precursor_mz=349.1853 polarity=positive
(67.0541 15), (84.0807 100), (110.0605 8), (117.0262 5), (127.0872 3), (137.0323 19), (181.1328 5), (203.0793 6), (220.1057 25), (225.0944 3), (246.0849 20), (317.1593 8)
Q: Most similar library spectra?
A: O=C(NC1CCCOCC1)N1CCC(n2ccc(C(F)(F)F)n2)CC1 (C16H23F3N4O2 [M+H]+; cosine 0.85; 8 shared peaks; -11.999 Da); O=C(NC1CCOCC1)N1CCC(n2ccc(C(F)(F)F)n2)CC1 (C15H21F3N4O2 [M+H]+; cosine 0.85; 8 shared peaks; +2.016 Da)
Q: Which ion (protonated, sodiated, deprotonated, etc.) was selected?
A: [M+H]+
Q: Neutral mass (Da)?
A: 348.1773
Q: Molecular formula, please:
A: C15H23F3N4O2
Q: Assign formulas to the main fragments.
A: 246.0849 C10H11F3N3O+, 220.1057 C9H13F3N3+, 84.0807 C5H10N+
Q: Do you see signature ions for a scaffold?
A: 84.0807 = tetrahydropyridinium (piperidine type)
Q: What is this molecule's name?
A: N-(1-methoxybutan-2-yl)-4-[3-(trifluoromethyl)-1H-pyrazol-1-yl]piperidine-1-carboxamide
Q: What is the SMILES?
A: FC(F)(F)c1ccn(C2CCN(C(=O)NC(CC)COC)CC2)n1
Q: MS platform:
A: Bruker timsTOF Pro 2
Q: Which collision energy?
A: 40 eV
Q: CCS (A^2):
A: 172.1
